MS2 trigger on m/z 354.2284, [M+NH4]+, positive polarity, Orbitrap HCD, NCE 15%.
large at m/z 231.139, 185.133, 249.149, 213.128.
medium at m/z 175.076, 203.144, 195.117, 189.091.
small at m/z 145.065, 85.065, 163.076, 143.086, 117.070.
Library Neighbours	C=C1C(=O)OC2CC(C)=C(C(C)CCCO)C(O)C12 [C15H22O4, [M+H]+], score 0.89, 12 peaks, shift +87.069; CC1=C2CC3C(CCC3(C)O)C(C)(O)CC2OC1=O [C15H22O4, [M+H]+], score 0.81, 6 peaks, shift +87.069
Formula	C19H28O5
Fragments	249.149 C15H21O3+, 231.139 C15H19O2+, 185.133 C14H17+
Class	Prenol lipids / Terpene lactones
Np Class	Terpenoids; Sesquiterpenoids
Smiles	C=C1C(=O)OC2CC(C)=C(C(C)CCCO)C(OC(=O)C(C)C)C12
Name	6-O-Isobutyrylbritannilactone
Reported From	Pentanema britannicum, Inula japonica
